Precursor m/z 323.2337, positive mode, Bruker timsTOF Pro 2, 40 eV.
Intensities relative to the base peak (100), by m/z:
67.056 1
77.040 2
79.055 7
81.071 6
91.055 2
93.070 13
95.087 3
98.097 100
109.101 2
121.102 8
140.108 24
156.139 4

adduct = [M+H]+
formula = C18H30N2O3
smiles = CC(=O)NC(CC1CCC1)C(=O)N1CCC12CCC(CO)CC2
name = N-[(2R)-3-cyclobutyl-1-[7-(hydroxymethyl)-1-azaspiro[3.5]nonan-1-yl]-1-oxopropan-2-yl]acetamide
